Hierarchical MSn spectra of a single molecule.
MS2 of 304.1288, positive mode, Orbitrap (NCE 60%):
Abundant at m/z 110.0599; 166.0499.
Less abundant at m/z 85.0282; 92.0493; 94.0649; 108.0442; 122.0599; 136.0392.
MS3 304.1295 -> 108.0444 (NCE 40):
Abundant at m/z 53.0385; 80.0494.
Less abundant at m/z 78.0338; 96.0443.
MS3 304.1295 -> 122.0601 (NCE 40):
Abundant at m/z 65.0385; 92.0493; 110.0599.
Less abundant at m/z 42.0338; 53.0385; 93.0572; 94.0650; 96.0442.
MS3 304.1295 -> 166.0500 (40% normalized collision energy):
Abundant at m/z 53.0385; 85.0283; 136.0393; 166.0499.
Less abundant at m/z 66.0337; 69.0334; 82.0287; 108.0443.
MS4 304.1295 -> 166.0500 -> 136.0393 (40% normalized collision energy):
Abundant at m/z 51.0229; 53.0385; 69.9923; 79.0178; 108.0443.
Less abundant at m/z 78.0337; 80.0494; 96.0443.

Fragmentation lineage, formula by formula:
C15H18N3O4+ -(C9H12N2O3)-> C6H6NO+
C15H18N3O4+ -(C8H10N2O3)-> C7H8NO+
C15H18N3O4+ -(C7H10N2O)-> C8H8NO3+ -(CH2O)-> C7H6NO2+
Question: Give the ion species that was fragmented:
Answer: [M+H]+
Question: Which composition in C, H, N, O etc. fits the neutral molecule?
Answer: C15H17N3O4
Question: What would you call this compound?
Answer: 2,6-DIMETHOXY-N-[(2-METHOXYPYRIDIN-3-YL)METHYL]PYRIDINE-3-CARBOXAMIDE
Question: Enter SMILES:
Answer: COc1ccc(C(=O)NCc2cccnc2OC)c(OC)n1
